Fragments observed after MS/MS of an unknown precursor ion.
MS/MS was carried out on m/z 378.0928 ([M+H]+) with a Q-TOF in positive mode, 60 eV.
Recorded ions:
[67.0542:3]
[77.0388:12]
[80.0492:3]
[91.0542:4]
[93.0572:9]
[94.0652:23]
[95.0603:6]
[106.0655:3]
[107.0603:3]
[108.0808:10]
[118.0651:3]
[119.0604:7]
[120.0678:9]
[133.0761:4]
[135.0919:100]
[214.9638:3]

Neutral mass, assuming [M+H]+: 378.0928 - 1.0073 = 377.0855 Da.
Allowing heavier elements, C16H20BrN5O fits at +1.1 ppm (RDBE 9).
Interpreting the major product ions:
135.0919 C8H11N2+, loss of C8H10BrN3O
120.0678 C7H8N2+, loss of C9H13BrN3O
108.0808 C7H10N+, loss of C9H11BrN4O
94.0652 C6H8N+, loss of C10H13BrN4O
93.0572 C6H7N+, loss of C10H14BrN4O
Everything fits 4-bromo-3-cyclopropyl-N-methyl-N-(1-methyl-4,5,6,7-tetrahydro-1H-indazol-4-yl)-1H-pyrazole-5-carboxamide, C16H20BrN5O, SMILES CN(C(=O)c1[nH]nc(C2CC2)c1Br)C1CCCc2c1cnn2C.
